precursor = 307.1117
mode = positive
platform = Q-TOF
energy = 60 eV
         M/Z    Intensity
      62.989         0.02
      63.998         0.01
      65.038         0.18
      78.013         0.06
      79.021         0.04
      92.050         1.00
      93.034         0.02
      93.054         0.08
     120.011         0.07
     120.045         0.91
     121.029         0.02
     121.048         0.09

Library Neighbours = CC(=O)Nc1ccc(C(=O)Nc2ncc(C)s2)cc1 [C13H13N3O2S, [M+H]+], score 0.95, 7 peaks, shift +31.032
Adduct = [M+H]+
Neutral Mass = 306.1038
Formula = C15H18N2O3S
Fragments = 120.045 C7H6NO+, 92.050 C6H6N+, 65.038 C5H5+
Smiles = C#CCCCC(=O)Nc1ccc(C(=O)N=S(C)(C)=O)cc1
